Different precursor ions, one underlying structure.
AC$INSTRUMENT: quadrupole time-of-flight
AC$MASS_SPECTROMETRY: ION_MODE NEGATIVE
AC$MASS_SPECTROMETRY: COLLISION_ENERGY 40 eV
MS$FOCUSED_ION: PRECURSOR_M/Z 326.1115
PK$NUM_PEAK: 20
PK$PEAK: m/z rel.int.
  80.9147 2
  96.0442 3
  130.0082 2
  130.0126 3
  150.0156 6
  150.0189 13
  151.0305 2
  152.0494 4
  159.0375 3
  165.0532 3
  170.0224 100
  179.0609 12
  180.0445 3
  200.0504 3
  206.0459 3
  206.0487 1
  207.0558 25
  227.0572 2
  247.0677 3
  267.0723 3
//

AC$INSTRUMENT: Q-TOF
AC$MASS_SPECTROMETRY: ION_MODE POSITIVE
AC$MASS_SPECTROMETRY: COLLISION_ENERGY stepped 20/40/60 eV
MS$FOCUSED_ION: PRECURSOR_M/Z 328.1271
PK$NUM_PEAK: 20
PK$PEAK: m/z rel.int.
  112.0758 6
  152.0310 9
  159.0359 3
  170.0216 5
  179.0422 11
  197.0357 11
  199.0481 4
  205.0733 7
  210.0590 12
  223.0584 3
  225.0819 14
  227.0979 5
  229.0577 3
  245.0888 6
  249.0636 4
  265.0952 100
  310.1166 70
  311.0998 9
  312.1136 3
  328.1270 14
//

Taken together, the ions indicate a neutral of 327.1188 from 326.1115 as [M-H]-, 327.1198 from 328.1271 as [M+H]+.
Question: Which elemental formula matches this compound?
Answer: C15H16F3N3O2
Question: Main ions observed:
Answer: from the [M+H]+ precursor, 311.0998 C15H14F3N2O2+, 310.1166 C15H15F3N3O+, 265.0952 C14H12F3N2+, 197.0357 C11H5N2O2+, 152.0310 C8H4F2N+
Question: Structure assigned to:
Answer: 2-{1-[4-cyano-2-(trifluoromethyl)phenyl]-3-hydroxypiperidin-3-yl}acetamide
Question: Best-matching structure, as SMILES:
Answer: N#Cc1ccc(N2CCCC(O)(CC(N)=O)C2)c(C(F)(F)F)c1
